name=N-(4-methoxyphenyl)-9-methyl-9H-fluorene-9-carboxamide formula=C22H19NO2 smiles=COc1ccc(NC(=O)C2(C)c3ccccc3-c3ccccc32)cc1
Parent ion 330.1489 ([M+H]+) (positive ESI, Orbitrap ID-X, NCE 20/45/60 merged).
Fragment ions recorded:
330.1483=100  181.1011=40  179.0855=84  178.0777=15  166.0777=21  165.0699=11  153.0697=2  122.0598=15
